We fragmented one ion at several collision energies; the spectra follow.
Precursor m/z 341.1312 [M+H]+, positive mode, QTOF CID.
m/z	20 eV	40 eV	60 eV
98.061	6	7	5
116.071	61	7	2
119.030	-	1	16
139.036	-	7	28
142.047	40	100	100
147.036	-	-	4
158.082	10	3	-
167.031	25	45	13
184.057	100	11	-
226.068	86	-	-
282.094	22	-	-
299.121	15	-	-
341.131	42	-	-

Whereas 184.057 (C9H8F2NO+) is the most intense fragment under gentle conditions, 142.047 (C7H6F2N+) prevails under harsh ones.
Dominant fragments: 299.121 C14H17F2N2O3+; 282.094 C14H14F2NO3+; 226.068 C11H10F2NO2+; 184.057 C9H8F2NO+; 167.031 C9H5F2O+; 142.047 C7H6F2N+; 139.036 C8H5F2+; 116.071 C5H10NO2+. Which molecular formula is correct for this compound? C16H18F2N2O4. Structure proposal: CC(=O)NC(CC(=O)N1CCC(C(=O)O)C1)c1c(F)cccc1F.
